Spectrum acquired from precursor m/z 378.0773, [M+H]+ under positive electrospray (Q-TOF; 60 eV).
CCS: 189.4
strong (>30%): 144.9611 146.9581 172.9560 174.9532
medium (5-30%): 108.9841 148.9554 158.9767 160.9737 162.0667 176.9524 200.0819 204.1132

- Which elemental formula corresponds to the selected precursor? C18H18Cl2N3O2+
- Top-ranked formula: C18H17Cl2N3O2
- Double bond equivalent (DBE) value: 11
- Proposed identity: 3-(2,5-dichlorobenzamido)-4-(pyrrolidin-1-yl)benzamide
- Connectivity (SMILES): NC(=O)c1ccc(N2CCCC2)c(NC(=O)c2cc(Cl)ccc2Cl)c1
